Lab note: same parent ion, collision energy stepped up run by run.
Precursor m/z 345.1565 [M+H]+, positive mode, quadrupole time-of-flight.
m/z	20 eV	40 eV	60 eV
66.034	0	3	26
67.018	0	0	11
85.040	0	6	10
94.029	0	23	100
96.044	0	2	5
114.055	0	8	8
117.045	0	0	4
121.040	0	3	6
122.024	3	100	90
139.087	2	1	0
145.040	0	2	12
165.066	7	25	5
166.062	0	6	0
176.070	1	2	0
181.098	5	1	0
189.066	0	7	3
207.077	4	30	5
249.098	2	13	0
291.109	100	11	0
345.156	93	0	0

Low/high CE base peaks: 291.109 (C13H15N4O4+) / 94.029 (C5H4NO+).
fragments: 291.109 C13H15N4O4+; 249.098 C11H13N4O3+; 207.077 C10H11N2O3+; 165.066 C8H9N2O2+; 145.040 C8H5N2O+; 122.024 C6H4NO2+; 94.029 C5H4NO+; 85.040 C3H5N2O+
formula: C17H20N4O4
smiles: Cc1nnc(C2CN(C(=O)c3ccnc(OC4CCC4)c3)CCO2)o1
